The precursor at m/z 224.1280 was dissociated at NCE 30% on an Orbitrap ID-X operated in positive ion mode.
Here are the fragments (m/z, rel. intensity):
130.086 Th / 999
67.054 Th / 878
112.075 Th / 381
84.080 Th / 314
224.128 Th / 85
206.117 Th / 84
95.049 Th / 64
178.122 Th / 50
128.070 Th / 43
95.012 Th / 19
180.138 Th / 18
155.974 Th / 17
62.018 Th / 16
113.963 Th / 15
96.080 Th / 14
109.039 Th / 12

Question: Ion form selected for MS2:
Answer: [M+H]+
Question: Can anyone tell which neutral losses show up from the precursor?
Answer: H2O (water) to 206.117; CH2O2 (formic acid (or H2O + CO)) to 178.122
Question: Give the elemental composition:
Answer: C12H17NO3
Question: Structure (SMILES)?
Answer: O=C(O)C1CCCN(C(=O)C2CC=CC2)C1
